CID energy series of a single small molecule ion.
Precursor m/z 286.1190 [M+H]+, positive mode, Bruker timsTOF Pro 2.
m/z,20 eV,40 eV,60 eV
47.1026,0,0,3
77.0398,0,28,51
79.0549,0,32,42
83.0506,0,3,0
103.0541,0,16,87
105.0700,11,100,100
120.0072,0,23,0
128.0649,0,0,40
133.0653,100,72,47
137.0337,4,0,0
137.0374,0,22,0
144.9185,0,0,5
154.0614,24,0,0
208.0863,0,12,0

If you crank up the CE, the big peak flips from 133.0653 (C9H9O+) to 105.0700 (C8H9+).
fragments	208.0863 C13H10N3+; 154.0614 C6H8N3O2+; 133.0653 C9H9O+; 120.0072 C6H2NO2+; 105.0700 C8H9+; 103.0541 C8H7+; 79.0549 C6H7+; 77.0398 C6H5+
formula	C15H15N3O3
smiles	c12ccccc1OCCC2NC(=O)c1c[nH]c(C(N)=O)c1
name	N4-(3,4-dihydro-2H-1-benzopyran-4-yl)-1H-pyrrole-2,4-dicarboxamide
